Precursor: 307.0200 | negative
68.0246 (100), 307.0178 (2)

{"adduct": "[M-H]-", "neutral_mass": "308.0273", "formula": "C12H13BrN4O", "precursor_ion": "C12H12BrN4O-", "smiles": "CC(Cn1cncn1)C(=O)Nc1ccc(Br)cc1", "name": "N-(4-bromophenyl)-2-methyl-3-(1H-1,2,4-triazol-1-yl)propanamide", "instrument": "Orbitrap ID-X", "collision_energy": "30% (normalized)"}
